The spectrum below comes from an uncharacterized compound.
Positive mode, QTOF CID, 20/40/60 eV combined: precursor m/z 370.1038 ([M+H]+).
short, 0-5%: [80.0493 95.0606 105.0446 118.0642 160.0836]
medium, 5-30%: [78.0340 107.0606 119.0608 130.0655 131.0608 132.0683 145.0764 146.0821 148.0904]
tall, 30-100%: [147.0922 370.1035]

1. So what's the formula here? C16H17F2N3O3S
2. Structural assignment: O=S(=O)(NC1CCN(c2ccccn2)C1)c1ccccc1OC(F)F
